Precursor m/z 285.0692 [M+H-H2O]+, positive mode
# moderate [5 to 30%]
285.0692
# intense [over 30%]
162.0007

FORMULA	C15H14N2O3S
FRAGMENTS	162.0007 C8H4NOS+
SMILES	CC(O)(CNC(=O)c1ccc2ncsc2c1)c1ccco1
INSTRUMENT	Orbitrap ID-X
COLLISION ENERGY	NCE 20
